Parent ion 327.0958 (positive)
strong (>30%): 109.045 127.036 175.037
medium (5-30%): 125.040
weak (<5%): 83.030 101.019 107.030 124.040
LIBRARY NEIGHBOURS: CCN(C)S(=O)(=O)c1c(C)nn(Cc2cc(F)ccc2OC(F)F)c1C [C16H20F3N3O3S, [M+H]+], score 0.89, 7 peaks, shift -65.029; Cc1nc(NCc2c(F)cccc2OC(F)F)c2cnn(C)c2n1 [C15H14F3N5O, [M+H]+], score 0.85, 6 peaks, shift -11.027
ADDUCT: [M+H]+
FORMULA: C15H13F3N2O3
FRAGMENTS: 175.037 C8H6F3O+, 127.036 C7H5F2+, 125.040 C7H6FO+, 109.045 C7H6F+
DIAGNOSTIC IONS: 109.045 = fluorobenzyl
SMILES: O=c1c2c(ncn1Cc1cc(F)ccc1OC(F)F)CCOC2
INSTRUMENT: Bruker timsTOF Pro 2
COLLISION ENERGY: 40 eV
CCS: 168.1
